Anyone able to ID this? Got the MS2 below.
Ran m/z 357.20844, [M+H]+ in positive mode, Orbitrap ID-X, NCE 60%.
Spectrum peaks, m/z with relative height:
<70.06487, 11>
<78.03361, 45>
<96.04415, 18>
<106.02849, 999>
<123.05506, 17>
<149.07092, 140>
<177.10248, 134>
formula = C20H25FN4O
smiles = CC(CCN1CCN(c2ccc(F)cc2)CC1)NC(=O)c1cccnc1
name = Niaprazine
